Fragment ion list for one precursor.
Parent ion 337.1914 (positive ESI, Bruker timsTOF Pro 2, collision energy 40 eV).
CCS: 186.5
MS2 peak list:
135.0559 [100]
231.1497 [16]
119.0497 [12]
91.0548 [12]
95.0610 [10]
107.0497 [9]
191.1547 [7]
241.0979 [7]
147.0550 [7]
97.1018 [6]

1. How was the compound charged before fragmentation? [M+H]+
2. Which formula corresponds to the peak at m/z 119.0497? C8H7O+
3. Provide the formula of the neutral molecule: C21H24N2O2
4. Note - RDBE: 11
5. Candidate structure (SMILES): n1ccccc1N(CC1CCCCC1)C(=O)C1Cc2ccccc2O1
